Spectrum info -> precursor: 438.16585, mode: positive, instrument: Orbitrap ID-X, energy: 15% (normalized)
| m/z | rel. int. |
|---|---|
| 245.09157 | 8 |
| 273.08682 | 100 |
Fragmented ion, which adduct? [M+H]+
Which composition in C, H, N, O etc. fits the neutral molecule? C23H23N3O6
For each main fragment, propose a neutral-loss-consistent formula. 273.08682 C14H13N2O4+; 245.09157 C13H13N2O3+
Unsaturation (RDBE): 14
Structure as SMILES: COc1ccc(-c2ccc(=O)n(CC(=O)NC(Cc3ccccc3)C(=O)O)n2)cc1OC
